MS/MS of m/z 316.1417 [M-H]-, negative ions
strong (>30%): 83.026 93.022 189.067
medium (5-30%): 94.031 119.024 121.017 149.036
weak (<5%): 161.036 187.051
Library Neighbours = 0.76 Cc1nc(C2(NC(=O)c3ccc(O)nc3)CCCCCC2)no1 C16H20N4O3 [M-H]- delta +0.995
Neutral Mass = 317.1488
Formula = C15H19N5O3
Precursor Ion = C15H18N5O3-
Fragments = 189.067 C10H9N2O2-, 149.036 C7H5N2O2-, 119.024 C6H3N2O-, 94.031 C5H4NO-, 83.026 C3H3N2O-
Rdbe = 9
Smiles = Cc1nc(CN(C)C2CCN(C(=O)c3ccc(O)nc3)C2)no1
Instrument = Bruker timsTOF Pro 2
Collision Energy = 60 eV
Ccs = 170.8
